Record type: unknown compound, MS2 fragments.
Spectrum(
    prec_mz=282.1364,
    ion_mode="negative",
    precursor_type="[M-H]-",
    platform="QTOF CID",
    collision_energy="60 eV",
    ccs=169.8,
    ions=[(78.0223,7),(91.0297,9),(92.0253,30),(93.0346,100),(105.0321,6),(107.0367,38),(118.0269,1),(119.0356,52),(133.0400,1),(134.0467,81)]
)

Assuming [M-H]-, subtracting the adduct gives 282.1364 + 1.0073 = 283.1437 Da for the neutral.
Formula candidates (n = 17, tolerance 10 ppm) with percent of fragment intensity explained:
C15H17N5O +1.3 ppm, 100%
C12H18FN5O2 -2.7 ppm, 100%
C13H22N3O2P -4.5 ppm, 84%
C14H22ClN3O -5.2 ppm, 84%
C14H21NO5 +6.0 ppm, 93%
Coverage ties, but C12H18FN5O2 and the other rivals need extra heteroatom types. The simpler C15H17N5O is right (+1.3 ppm; RDBE 10).
Going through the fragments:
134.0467 C5H4N5-, loss of C10H12O
119.0356 C5H3N4-, loss of C10H13NO
93.0346 C6H5O-, loss of C9H11N5
Annotation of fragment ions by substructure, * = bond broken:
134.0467 *Nc1ccc2nncn2n1
119.0356 *c1ccc2nncn2n1
93.0346 *Oc1ccccc1*
Structure: CC(C)Oc1ccccc1CNc1ccc2nncn2n1 (C15H17N5O).
